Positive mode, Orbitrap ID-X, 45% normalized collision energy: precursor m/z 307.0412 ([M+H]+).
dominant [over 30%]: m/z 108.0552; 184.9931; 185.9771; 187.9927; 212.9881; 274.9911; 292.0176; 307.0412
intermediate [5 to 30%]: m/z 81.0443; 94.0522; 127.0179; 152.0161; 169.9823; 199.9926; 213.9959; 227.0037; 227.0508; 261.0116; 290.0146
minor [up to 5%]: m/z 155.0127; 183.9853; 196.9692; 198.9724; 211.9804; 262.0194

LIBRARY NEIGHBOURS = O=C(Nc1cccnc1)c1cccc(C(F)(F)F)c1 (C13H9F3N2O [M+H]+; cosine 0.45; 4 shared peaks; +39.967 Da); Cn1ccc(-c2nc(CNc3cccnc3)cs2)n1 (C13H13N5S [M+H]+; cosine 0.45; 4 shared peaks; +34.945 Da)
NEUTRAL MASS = 306.0342
FORMULA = C13H11ClN4OS
NAME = 7-chloro-4-methoxy-N-[(pyrimidin-2-yl)methyl]-1,3-benzothiazol-2-amine
SMILES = n1c(NCc2ncccn2)sc2c(Cl)ccc(OC)c12
